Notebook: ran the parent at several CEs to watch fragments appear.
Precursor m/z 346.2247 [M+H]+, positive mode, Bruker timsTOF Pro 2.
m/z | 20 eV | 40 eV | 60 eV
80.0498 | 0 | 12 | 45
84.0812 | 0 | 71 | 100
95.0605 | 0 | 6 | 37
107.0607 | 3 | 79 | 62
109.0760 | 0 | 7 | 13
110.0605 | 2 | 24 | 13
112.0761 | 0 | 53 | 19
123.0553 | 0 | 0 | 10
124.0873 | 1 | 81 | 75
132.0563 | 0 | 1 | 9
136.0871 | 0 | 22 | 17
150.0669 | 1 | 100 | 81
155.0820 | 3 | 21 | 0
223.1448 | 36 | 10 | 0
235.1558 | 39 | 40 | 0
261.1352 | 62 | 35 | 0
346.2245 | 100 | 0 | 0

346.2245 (C18H28N5O2+) rules the low-energy spectrum, and 84.0812 (C5H10N+) rules the high-energy one.
Formula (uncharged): C18H27N5O2
Structure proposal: O=C(NC1CCCC1)N1CCCC(C(=O)N2CCc3[nH]ncc3C2)C1
